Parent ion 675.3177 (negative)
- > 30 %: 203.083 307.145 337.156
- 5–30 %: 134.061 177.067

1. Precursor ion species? [2M-H]-
2. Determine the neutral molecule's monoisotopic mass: 338.1630
3. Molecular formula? C20H22N2O3
4. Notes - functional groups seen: amide, alcohol, benzene ring, pyridine
5. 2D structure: O=C(NC1CC(CO)(c2ccccc2)C1)c1cc(C2CC2)[nH]c(=O)c1
6. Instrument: Bruker timsTOF Pro 2
7. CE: 60 eV
8. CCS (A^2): 264.5
